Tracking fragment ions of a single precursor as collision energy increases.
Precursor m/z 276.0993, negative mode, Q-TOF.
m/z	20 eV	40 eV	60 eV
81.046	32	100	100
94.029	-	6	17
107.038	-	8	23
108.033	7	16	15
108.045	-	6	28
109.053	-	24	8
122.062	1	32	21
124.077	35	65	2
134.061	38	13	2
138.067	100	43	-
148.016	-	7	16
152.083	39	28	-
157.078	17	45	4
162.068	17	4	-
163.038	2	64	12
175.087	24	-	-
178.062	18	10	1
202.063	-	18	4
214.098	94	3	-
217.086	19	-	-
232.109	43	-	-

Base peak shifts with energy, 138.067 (C6H8N3O-) first, then 81.046 (C4H5N2-) at the top of the ramp.
{"adduct": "[M-H]-", "formula": "C13H15N3O4", "smiles": "Cc1cc(C(=O)N(C)Cc2cc(C(=O)O)c(C)o2)n[nH]1"}
